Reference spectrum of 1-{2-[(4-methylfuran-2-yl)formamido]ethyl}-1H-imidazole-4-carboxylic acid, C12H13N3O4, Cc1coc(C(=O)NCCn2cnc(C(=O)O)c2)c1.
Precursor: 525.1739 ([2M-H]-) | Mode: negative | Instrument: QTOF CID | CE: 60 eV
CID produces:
67.0309 179 [C3H3N2-]; 111.0203 999 [C4H3N2O2-]; 148.0398 63; 191.0814 78
CCS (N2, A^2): 207.7
